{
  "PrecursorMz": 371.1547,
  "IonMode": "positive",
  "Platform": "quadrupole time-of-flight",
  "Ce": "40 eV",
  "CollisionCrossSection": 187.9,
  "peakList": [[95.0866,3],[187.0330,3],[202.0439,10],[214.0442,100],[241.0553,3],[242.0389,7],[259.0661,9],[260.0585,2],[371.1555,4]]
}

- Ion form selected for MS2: [M+H]+
- Elemental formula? C19H22N4O2S
- SMILES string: O=C(Cn1c(-c2cscn2)nc2ccccc21)NC1CCCCC1CO
